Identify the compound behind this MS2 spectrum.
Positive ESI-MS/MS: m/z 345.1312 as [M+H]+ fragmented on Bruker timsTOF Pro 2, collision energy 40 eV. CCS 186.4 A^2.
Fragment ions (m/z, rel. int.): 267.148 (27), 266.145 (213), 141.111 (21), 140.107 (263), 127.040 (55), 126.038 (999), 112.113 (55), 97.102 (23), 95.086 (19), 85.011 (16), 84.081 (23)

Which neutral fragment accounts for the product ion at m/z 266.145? CH3O2S
Formula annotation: C15H24N2O3S2
Output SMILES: Cc1nc(CS(C)(=O)=O)sc1CC(=O)N1CCCCCCC1
What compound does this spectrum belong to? 1-(azocan-1-yl)-2-[2-(methanesulfonylmethyl)-4-methyl-1,3-thiazol-5-yl]ethan-1-one
